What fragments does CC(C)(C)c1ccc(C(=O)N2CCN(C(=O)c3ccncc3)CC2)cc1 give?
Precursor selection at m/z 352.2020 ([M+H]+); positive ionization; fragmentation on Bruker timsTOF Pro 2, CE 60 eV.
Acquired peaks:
#m/e	norm. int. %	annotation
161.097	100	C11H13O+
146.073	49	C8H8N3+
118.079	48	C9H10+
145.066	41	C10H9O+
80.051	34	C5H6N+
121.077	29	C7H9N2+
105.070	28
336.171	27	C20H22N3O2+
91.055	23
79.043	21	C5H5N+
214.125	19	C14H16NO+
94.066	19
215.131	17	C14H17NO+
117.071	15	C9H9+
133.102	14	C10H13+
200.107	13	C13H14NO+
230.155	9	C15H20NO+
115.055	7	C9H7+
131.050	7	C9H7O+
CCS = 199.0
